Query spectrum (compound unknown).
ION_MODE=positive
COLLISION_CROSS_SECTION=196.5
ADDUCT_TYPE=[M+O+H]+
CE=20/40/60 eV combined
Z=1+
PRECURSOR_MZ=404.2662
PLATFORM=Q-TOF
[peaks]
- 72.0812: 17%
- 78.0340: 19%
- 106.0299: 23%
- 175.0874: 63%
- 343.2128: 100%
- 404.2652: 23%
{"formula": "C21H33N5O2", "smiles": "CN(C)CCN1CCC(CNC(=O)C2CCCN2C(=O)c2ccccn2)CC1"}
